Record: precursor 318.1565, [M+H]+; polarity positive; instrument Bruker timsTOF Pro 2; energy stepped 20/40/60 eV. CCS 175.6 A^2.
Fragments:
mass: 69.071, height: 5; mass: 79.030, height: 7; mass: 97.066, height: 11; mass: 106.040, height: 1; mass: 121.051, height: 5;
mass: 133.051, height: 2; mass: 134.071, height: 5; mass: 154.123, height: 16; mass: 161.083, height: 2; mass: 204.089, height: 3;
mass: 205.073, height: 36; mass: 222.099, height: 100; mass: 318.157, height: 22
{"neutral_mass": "317.1488", "precursor_ion": "C15H20N5O3+", "fragments": "222.099 C9H12N5O2+, 205.073 C9H9N4O2+, 154.123 C9H16NO+, 97.066 C6H9O+, 79.030 C4H3N2+", "formula": "C15H19N5O3", "rdbe": "9", "groups": "amide, pyrimidine", "smiles": "O=C(NCCCn1c(-c2ncccn2)noc1=O)C1CCCC1"}
